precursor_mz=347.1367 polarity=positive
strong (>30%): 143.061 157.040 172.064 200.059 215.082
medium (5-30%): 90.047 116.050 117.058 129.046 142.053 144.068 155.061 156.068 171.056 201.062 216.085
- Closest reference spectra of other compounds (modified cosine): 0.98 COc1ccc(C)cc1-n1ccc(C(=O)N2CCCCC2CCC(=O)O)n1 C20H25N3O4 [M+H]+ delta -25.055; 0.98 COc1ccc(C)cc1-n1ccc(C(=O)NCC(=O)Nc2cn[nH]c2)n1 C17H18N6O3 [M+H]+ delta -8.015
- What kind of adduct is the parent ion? [M+H]+
- Monoisotopic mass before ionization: 346.1277
- What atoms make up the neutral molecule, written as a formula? C16H18N4O5
- Suggested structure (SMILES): c1(OC)ccc(C)cc1-n1ccc(C(=O)NCC(=O)NCC(=O)O)n1
- MS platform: Bruker timsTOF Pro 2
- Collision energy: 60 eV
- CCS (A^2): 190.6
